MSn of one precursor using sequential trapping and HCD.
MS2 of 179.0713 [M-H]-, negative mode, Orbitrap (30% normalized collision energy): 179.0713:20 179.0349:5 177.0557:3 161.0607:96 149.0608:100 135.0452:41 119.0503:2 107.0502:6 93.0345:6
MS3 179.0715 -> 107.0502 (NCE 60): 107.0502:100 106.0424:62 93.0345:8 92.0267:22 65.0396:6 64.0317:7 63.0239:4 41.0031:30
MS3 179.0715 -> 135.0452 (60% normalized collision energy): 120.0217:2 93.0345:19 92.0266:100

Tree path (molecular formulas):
C10H11O3- -(C3H4O2)-> C7H7O-
C10H11O3- -(C2H4O)-> C8H7O2-
Suggest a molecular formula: C10H12O3. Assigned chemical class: Organooxygen compounds / Carbonyl compounds. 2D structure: C(CO)c1cc(C(C)=O)ccc1O. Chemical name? 1-[4-hydroxy-3-(2-hydroxyethyl)phenyl]ethan-1-one.
